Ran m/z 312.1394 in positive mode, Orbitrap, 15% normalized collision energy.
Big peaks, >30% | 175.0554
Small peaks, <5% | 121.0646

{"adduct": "[M+H]+", "formula": "C19H18FNO2", "precursor_ion": "C19H19FNO2+", "fragments": "175.0554 C11H8FO+", "smiles": "COc1ccc(CNCc2ccc(-c3ccc(F)cc3)o2)cc1"}
